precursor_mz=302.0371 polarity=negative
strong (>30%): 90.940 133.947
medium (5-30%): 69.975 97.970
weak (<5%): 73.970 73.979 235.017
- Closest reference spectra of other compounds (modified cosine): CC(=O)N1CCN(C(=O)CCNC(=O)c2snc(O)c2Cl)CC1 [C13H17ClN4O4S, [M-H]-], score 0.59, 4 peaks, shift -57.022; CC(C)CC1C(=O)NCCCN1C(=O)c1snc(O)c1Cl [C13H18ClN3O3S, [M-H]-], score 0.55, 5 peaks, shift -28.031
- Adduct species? [M-H]-
- Write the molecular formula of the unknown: C11H14ClN3O3S
- Which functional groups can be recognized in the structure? amide; piperidine; aryl chloride
- Canonical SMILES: CNC(=O)C1CCCCN1C(=O)c1snc(O)c1Cl
- Which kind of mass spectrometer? Bruker timsTOF Pro 2
- Energy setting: 40 eV
- Collision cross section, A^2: 227.5
